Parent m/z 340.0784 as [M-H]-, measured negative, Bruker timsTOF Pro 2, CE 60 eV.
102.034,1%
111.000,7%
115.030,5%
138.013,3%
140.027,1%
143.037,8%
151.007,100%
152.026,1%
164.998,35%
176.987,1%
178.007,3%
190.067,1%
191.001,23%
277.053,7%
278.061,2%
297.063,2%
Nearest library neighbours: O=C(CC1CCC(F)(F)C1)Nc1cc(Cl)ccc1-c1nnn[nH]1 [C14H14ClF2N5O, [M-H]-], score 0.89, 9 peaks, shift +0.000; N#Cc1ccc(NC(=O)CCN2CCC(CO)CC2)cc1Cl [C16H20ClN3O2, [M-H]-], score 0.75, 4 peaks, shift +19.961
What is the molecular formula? C14H14ClF2N5O
Label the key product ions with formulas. 111.000 C6H4Cl-
Which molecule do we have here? N-[4-chloro-2-(1H-1,2,3,4-tetrazol-5-yl)phenyl]-2-(3,3-difluorocyclopentyl)acetamide
Which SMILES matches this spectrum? O=C(CC1CCC(F)(F)C1)Nc1ccc(Cl)cc1-c1nnn[nH]1
